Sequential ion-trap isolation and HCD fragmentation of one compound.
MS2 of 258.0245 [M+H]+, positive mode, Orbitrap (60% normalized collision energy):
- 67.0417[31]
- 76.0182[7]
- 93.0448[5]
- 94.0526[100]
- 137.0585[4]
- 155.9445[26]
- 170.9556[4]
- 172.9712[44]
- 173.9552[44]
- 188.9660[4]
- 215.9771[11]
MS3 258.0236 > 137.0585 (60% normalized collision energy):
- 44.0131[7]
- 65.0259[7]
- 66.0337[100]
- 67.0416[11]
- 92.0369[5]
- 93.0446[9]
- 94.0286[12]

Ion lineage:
C9H13BrN3O+ -(C3H6Br)-> C6H7N3O+
Formula: C9H12BrN3O
Smiles: CC(C)NC(=O)c1cc(N)ncc1Br
